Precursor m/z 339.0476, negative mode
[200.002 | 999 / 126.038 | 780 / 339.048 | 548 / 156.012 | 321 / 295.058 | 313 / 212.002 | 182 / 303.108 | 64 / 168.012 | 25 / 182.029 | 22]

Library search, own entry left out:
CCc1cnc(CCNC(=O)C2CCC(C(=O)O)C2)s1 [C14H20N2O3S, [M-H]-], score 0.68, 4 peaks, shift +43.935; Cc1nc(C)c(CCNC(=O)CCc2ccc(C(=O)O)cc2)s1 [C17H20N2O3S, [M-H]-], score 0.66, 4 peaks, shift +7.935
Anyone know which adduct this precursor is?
[M-H]-
Chemical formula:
C14H16N2O4S2
rdbe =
8
Moieties:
carboxylic acid, sulfonamide, benzene ring, thiazole
SMILES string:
CCc1cnc(CCNS(=O)(=O)c2cccc(C(=O)O)c2)s1
Instrument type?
Bruker timsTOF Pro 2
CE:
20 eV
CCS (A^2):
169.0
